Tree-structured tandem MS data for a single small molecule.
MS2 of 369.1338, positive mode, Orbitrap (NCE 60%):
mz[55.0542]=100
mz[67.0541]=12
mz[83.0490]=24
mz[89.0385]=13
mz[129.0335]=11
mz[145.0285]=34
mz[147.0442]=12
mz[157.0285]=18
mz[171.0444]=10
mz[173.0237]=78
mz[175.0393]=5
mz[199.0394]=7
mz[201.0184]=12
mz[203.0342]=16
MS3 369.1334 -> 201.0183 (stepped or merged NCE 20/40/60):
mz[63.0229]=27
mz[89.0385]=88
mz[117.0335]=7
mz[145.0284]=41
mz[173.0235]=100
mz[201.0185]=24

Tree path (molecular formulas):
C21H21O6+ -(C10H16O2)-> C11H5O4+
- By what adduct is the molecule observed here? [M+H-H2O]+
- What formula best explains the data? C21H22O7
- Is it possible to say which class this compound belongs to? Furanocoumarins
- Any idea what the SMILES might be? CC=C(C)C(=O)OC(C)(C)C(O)COc1c2occc2cc2ccc(=O)oc12
- Any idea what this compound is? [3-hydroxy-2-methyl-4-(7-oxofuro[3,2-g]chromen-9-yl)oxybutan-2-yl] (Z)-2-methylbut-2-enoate
